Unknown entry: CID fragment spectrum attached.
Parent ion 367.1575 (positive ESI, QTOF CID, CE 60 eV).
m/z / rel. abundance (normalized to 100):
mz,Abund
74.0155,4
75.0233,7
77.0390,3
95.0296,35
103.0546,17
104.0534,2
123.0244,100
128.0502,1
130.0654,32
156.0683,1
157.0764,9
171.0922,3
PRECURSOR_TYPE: [M+H]+. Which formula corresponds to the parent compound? C20H19FN4O2. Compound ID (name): 2-[(2-fluorophenyl)formamido]-N-{[2-(2-methyl-1H-imidazol-1-yl)phenyl]methyl}acetamide. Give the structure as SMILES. Cc1nccn1-c1ccccc1CNC(=O)CNC(=O)c1ccccc1F.
